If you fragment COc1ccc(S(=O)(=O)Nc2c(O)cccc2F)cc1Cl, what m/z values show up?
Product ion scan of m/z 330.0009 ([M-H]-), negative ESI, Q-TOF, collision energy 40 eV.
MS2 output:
111.001;100
204.973;35 C7H6ClO3S-
141.012;10
